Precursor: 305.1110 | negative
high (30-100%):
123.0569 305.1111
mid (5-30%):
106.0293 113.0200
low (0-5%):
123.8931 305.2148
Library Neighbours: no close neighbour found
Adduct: [M-H]-
Formula: C16H16F2N2O2
Fragments: 123.0569 C6H7N2O-, 113.0200 C6H3F2-, 106.0293 C6H4NO-
Groups: amide, nitrile, benzene ring, aryl fluoride
Smiles: N#CC1(CC(=O)NC2CCOC2c2ccc(F)c(F)c2)CC1
Instrument: Bruker timsTOF Pro 2
Collision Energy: 20/40/60 eV combined
Ccs: 178.7
